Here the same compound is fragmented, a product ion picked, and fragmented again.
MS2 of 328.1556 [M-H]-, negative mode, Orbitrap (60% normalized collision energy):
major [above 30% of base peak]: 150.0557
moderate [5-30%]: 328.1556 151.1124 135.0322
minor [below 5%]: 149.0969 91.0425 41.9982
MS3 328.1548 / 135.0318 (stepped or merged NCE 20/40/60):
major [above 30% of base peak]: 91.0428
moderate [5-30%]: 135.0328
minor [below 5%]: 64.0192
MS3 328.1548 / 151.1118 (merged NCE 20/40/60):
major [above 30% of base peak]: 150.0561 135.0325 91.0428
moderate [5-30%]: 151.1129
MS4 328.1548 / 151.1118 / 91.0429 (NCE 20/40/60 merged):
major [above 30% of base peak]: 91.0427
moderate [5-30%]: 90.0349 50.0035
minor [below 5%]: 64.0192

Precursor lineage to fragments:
C19H22NO4-, minus C12H17O2 gives C7H5NO2-
C19H22NO4-, minus C9H7NO3 gives C10H15O-
Predicted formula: C19H23NO4. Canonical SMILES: COC(=O)c1ccc(NC(=O)C23CCC(C)(C(=O)C2)C3(C)C)cc1.
